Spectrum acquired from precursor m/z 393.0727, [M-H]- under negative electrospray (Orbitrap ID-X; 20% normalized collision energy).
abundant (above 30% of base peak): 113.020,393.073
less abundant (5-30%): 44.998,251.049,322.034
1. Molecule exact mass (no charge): 394.0799
2. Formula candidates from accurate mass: C18H16F2N2O4S (+0.2 ppm), C22H19O3PS (+1.8 ppm), C15H23ClN2O4S2 (+3.0 ppm), C14H23F4O2PS2 (-3.4 ppm), C23H13F3O3 (-4.3 ppm); 107 CHNOPSFCl formulas within 5 ppm
3. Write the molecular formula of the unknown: C18H16F2N2O4S
4. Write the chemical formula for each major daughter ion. 251.049 C11H11N2O3S-; 113.020 C6H3F2-; 44.998 CHO2-
5. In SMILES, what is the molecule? CC(=O)N1CCc2c(sc(NC(=O)c3c(F)cccc3F)c2C(=O)OC)C1
